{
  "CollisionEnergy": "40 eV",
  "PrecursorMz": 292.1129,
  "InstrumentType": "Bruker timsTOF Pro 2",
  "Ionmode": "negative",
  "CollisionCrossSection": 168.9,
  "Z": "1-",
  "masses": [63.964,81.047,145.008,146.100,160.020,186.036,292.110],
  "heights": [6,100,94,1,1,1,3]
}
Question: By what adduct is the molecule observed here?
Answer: [M-H]-
Question: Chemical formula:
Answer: C14H19N3O2S
Question: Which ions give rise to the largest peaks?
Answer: 145.008 C4H5N2O2S-; 81.047 C4H5N2-; 63.964 O2S-
Question: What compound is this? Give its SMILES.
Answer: Cc1cc(C)cc(C(C)NS(=O)(=O)c2cn(C)cn2)c1
